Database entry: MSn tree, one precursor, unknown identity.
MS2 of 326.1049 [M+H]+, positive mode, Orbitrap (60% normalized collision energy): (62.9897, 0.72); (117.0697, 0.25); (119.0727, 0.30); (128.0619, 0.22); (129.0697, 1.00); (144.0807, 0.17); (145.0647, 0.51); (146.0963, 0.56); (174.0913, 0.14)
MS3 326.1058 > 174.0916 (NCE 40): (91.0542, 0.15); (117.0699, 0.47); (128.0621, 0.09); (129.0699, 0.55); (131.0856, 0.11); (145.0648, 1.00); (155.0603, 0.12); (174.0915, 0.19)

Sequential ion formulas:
C15H20NO5S+ -(C4H8O4S)-> C11H12NO+
What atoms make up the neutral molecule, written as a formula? C15H19NO5S
Any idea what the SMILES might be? CC(C(=O)N1CC(C(=O)O)C(c2ccccc2)C1)S(C)(=O)=O
